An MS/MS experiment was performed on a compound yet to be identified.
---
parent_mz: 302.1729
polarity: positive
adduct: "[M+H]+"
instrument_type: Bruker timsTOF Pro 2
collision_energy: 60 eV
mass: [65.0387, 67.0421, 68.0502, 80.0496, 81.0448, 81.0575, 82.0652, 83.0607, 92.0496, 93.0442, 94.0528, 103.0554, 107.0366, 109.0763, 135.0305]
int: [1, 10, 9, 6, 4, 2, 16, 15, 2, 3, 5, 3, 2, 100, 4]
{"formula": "C14H19N7O", "smiles": "CC(NC(=O)Nc1nn(C(C)C)cc1C#N)c1cnn(C)c1"}
